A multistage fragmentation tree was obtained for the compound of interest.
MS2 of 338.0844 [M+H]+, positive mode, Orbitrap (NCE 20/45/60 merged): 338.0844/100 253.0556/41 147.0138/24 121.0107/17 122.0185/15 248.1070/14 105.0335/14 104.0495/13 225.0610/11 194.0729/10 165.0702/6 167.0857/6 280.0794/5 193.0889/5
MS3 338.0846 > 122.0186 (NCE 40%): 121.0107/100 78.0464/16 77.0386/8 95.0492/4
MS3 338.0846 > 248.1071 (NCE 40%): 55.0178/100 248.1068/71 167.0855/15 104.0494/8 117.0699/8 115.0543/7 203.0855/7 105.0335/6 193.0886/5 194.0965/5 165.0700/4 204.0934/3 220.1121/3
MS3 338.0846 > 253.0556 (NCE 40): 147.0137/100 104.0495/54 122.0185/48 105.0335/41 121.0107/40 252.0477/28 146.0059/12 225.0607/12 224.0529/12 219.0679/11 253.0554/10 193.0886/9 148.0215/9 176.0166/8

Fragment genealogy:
C19H16NO3S+ -(C4H5O2)-> C15H11NOS+
Which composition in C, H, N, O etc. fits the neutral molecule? C19H15NO3S
Assigned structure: O=C1OCCC1Sc1nc(-c2ccccc2)c(-c2ccccc2)o1
What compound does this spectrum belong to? 3-[(4,5-diphenyl-1,3-oxazol-2-yl)sulfanyl]dihydro-2(3H)-furanone
